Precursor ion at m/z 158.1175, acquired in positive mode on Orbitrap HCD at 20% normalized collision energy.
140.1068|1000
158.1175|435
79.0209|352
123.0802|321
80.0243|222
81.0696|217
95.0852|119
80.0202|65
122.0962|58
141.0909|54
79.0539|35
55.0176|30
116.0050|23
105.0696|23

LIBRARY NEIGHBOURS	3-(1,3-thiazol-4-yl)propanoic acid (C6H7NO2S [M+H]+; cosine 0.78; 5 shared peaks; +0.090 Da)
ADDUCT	[M+H]+
CANDIDATE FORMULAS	C8H15NO2 (-0.4 ppm)
FORMULA	C8H15NO2
SMILES	C(N)C1(CC(=O)O)CCCC1
NAME	Gababutin
